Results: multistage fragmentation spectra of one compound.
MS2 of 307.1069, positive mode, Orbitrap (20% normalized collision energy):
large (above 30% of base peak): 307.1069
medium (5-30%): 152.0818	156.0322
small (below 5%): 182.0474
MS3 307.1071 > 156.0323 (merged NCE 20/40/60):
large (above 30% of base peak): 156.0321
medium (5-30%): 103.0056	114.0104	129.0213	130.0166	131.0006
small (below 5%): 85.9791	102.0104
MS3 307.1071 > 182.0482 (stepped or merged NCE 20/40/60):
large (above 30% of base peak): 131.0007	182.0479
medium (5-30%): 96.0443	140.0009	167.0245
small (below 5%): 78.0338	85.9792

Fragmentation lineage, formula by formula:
C13H16ClN6O+ -(C7H9N3O)-> C6H7ClN3+
C13H16ClN6O+ -(C5H7N3O)-> C8H9ClN3+
ADDUCT: [M+H]+
FORMULA: C13H15ClN6O
SMILES: n1cc(Cl)cnc1N1CCN(c2nccc(OC)n2)CC1
